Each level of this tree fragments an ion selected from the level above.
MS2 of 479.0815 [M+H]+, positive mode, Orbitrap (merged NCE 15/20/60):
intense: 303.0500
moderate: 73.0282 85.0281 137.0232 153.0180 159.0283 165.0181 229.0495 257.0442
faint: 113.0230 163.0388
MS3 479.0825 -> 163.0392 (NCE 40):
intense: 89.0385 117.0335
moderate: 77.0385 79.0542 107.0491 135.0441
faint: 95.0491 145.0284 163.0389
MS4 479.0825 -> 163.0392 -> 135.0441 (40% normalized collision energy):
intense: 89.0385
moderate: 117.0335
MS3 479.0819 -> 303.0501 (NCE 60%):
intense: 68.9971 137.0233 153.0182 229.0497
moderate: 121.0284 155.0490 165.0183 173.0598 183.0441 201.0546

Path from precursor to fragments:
C21H19O13+ -(C12H12O10)-> C9H7O3+ -(CO)-> C8H7O2+
C21H19O13+ -(C6H8O6)-> C15H11O7+
Formula: C21H18O13
Class: Flavonoid glycosides
Smiles: O=C(O)C1OC(Oc2c(-c3ccc(O)c(O)c3)oc3cc(O)cc(O)c3c2=O)C(O)C(O)C1O
Name: quercetin 3-O-glucuronide
Reported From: Vitis vinifera, Betula pendula, Reynoutria japonica, among others
